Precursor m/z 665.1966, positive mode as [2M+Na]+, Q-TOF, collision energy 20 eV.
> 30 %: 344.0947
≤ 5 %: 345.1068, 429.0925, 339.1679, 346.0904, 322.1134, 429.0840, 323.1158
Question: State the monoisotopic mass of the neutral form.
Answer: 321.1035
Question: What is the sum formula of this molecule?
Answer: C16H19NO4S
Question: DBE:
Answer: 8
